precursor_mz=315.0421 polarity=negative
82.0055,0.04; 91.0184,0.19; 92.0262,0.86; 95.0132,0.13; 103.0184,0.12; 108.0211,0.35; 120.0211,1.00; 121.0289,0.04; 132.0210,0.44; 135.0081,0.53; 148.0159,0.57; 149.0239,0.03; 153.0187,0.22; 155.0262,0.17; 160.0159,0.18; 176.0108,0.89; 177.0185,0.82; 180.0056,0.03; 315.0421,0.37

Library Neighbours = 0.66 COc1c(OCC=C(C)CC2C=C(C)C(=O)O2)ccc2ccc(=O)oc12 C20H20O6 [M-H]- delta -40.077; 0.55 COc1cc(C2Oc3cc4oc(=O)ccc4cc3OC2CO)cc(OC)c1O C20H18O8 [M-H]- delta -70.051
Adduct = [M-H]-
Neutral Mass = 316.0502
Candidate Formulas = C13H11F3N2O2S (+0.1 ppm), C12H22Cl2OS2 (+1.5 ppm), C14H15F2O2PS (-1.5 ppm), C10H10ClFN6O3 (+2.2 ppm), C17H13ClO4 (-2.7 ppm); 40 CHNOPSFCl formulas within 5 ppm
Formula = C17H13ClO4
Fragments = 177.0185 C9H5O4-, 176.0108 C9H4O4-, 148.0159 C8H4O3-
Smiles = Oc1ccc2c(=O)c(Oc3cc(C)c(Cl)c(C)c3)coc2c1
Instrument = Orbitrap ID-X
Collision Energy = NCE 60%
